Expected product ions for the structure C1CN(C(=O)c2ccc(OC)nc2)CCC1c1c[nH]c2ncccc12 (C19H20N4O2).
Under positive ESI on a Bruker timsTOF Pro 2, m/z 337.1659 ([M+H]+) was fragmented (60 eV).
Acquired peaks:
m/z | RelativeIntensity % | assignment
78.035 | 13 | C5H4N+
80.050 | 13 | C5H6N+
93.022 | 17 | 
95.013 | 53 | 
106.029 | 6 | C6H4NO+
108.045 | 49 | C6H6NO+
118.053 | 5 | C7H6N2+
119.061 | 20 | C7H7N2+
122.024 | 4 | C6H4NO2+
131.061 | 14 | C8H7N2+
136.040 | 100 | C7H6NO2+
138.056 | 6 | C7H8NO2+
144.069 | 9 | C9H8N2+
145.077 | 24 | C9H9N2+
157.077 | 9 | C10H9N2+
159.093 | 13 | C10H11N2+
